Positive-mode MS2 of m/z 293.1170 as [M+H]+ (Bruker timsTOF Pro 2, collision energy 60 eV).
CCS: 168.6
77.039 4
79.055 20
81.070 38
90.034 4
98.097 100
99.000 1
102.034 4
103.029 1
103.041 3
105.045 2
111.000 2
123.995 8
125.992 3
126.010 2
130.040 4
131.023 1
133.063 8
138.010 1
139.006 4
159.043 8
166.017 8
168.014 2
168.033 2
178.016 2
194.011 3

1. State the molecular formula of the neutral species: C14H17ClN4O
2. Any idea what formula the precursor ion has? C14H18ClN4O+
3. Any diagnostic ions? 77.039 = phenyl
4. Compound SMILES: NC1(C(=O)Nc2n[nH]c3c(Cl)cccc23)CCCCC1
